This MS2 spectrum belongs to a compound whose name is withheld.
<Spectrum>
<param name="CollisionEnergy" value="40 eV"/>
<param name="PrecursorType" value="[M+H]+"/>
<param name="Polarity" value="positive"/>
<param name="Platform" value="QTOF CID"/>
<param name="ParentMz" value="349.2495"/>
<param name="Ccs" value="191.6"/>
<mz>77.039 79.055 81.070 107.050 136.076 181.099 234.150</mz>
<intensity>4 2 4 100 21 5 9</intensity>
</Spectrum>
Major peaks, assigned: 234.150 C14H20NO2+; 181.099 C9H13N2O2+; 136.076 C8H10NO+; 107.050 C7H7O+; 77.039 C6H5+
Interpret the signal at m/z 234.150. C14H20NO2+
Diagnostic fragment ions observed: 77.039 = phenyl
What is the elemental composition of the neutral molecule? C20H32N2O3
Structure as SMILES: CCC(C)(C)NC(=O)CN(Cc1cccc(O)c1)C1CCC(O)CC1
